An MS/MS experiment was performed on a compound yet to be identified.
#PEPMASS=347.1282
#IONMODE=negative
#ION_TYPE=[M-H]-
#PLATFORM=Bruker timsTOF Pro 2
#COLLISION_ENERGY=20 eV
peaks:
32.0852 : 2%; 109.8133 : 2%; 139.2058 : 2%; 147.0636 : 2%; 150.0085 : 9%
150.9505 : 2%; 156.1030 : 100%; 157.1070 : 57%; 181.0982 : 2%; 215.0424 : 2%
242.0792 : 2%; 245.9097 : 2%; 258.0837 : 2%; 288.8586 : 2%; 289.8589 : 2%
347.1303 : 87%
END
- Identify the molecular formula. C17H21ClN4O2
- SMILES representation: c1cc(-n2cc(CN3C(C)CCC(C(=O)O)C3C)nn2)ccc1Cl
